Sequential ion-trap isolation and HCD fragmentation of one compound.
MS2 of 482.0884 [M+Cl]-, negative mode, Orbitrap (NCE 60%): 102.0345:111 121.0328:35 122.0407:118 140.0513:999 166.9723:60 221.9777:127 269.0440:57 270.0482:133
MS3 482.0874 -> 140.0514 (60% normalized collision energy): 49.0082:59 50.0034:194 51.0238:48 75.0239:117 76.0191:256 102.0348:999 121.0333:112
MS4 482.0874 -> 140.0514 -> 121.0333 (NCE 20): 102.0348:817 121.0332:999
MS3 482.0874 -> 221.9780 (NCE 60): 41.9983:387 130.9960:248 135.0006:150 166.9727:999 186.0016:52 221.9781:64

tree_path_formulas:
C22H23Cl2FN3O2S- -(C15H16Cl2N2OS)-> C7H7FNO- -(H3O)-> C7H4FN-
1. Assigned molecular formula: C22H23ClFN3O2S
2. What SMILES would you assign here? CC(C)(C)c1nc(-c2cccc(Cl)c2)c(CNC(=O)Nc2ccc(CO)c(F)c2)s1
